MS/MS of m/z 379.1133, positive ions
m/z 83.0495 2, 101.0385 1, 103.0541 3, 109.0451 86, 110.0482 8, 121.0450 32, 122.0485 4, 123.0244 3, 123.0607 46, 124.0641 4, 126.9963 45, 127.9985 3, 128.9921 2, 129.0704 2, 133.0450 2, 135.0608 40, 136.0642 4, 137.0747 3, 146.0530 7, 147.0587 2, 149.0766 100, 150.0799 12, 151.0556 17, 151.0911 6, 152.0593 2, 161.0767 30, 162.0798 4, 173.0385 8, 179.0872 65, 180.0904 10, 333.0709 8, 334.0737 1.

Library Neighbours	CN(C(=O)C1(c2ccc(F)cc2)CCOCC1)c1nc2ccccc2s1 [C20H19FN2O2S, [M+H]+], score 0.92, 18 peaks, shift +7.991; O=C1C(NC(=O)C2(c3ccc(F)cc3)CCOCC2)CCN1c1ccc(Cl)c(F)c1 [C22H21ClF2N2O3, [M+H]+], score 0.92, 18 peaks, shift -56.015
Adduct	[M+H]+
Neutral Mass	378.1050
Candidate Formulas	C13H22F4N2O2S2 (+0.4 ppm), C18H19FN2O4S (+2.8 ppm), C16H22ClF2N2O2P (-4.0 ppm), C15H21Cl2FN4O2 (+9.2 ppm); 151 CHNOPSFCl formulas within 10 ppm
Formula	C18H19FN2O4S
Diagnostic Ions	109.0451 = fluorobenzyl
Name	ethyl 2-[4-(4-fluorophenyl)oxane-4-amido]-1,3-thiazole-4-carboxylate
Smiles	CCOC(=O)c1csc(NC(=O)C2(c3ccc(F)cc3)CCOCC2)n1
Instrument	Bruker timsTOF Pro 2
Collision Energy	40 eV
Ccs	190.8
